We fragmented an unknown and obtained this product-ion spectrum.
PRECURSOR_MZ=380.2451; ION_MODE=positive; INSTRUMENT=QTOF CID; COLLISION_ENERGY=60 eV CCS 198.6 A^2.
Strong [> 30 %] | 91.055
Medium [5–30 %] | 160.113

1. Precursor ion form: [M+H]+
2. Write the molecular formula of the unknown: C22H29N5O
3. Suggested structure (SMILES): O=C(C1CCCN1Cc1ccccc1)N1CCN(c2cc(C3CC3)n[nH]2)CC1
